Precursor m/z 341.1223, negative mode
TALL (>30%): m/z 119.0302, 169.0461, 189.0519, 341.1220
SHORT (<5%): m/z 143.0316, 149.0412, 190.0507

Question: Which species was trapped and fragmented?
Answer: [M-H]-
Question: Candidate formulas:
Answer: C18H16F2N4O (+1.0 ppm), C18H21F3OS (+8.9 ppm), C9H19F5N4O4 (-9.0 ppm); 71 CHNOPSFCl formulas within 10 ppm
Question: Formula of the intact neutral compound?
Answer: C18H16F2N4O
Question: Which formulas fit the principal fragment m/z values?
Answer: 189.0519 C12H7F2-, 169.0461 C12H6F-
Question: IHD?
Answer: 12
Question: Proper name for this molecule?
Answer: N-[(4,5-dimethyl-4H-1,2,4-triazol-3-yl)methyl]-3,4'-difluoro-[1,1'-biphenyl]-4-carboxamide
Question: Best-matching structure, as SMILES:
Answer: Fc1ccc(-c2ccc(C(=O)NCc3nnc(C)n3C)c(F)c2)cc1
Question: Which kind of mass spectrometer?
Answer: Bruker timsTOF Pro 2
Question: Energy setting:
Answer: stepped 20/40/60 eV
Question: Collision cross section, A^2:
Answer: 188.2
